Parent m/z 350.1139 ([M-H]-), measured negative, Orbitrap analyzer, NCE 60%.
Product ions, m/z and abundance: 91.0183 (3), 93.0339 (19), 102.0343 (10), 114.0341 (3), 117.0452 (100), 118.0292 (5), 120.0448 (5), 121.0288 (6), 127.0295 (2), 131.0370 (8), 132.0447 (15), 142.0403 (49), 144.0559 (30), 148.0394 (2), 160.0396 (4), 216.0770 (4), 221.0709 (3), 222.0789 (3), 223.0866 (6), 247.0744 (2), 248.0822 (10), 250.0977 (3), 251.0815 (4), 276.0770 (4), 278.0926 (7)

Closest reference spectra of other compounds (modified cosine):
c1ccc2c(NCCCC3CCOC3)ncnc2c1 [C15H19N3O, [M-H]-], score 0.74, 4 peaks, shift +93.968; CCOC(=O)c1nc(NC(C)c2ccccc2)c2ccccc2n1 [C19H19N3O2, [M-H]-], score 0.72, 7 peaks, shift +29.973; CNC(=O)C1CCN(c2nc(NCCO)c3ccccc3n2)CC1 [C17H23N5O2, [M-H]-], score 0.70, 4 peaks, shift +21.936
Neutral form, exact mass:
351.1219
So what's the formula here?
C19H17N3O4
Main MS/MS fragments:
144.0559 C8H6N3-, 142.0403 C8H4N3-, 93.0339 C6H5O-
Identify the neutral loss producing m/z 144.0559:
C11H10O4
Give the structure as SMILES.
CCOC(=O)c1nc(NCc2ccc3c(c2)OCO3)c2ccccc2n1
Name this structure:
ETHYL 4-{[(2H-1,3-BENZODIOXOL-5-YL)METHYL]AMINO}QUINAZOLINE-2-CARBOXYLATE
